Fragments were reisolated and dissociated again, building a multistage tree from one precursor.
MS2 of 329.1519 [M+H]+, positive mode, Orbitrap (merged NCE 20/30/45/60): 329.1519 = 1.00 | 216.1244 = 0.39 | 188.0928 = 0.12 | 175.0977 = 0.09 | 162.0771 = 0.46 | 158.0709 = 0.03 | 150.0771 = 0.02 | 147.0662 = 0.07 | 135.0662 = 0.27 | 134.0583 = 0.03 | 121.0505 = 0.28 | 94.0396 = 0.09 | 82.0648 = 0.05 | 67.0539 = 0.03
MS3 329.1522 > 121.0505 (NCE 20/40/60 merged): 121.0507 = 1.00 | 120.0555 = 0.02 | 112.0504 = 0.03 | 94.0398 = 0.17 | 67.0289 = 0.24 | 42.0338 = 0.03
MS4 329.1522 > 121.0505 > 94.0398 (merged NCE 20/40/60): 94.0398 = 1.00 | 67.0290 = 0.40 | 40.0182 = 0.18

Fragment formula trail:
C16H18FN6O+ -(C11H13FN2O)-> C5H5N4+ -(CHN)-> C4H4N3+
formula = C16H17FN6O
name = 5-fluoro-2-[(1-{3-methyl-[1,2,4]triazolo[4,3-a]pyrazin-8-yl}pyrrolidin-3-yl)methoxy]pyridine
smiles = Cc1nnc2c(N3CCC(COc4ccc(F)cn4)C3)nccn12
